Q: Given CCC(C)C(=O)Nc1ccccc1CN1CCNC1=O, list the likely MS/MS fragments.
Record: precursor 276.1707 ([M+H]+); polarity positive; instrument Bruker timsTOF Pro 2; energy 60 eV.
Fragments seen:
strong (30-100%): 106.0655 [C7H8N+]
medium (5-30%): 77.0392 [C6H5+]	79.0543 [C6H7+]	99.0558 [C4H7N2O+]
